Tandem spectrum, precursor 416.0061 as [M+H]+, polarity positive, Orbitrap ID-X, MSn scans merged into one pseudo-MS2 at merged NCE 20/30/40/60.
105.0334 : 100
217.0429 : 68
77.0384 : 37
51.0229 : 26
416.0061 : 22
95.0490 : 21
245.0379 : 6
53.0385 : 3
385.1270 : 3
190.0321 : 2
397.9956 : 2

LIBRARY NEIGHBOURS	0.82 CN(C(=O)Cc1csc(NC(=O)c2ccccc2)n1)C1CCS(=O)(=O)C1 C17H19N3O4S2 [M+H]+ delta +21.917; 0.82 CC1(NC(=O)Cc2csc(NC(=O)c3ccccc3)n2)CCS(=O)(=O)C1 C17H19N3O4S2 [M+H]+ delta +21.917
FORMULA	C18H14BrN3O2S
SMILES	O=C(Cc1csc(NC(=O)c2ccccc2)n1)Nc1cccc(Br)c1
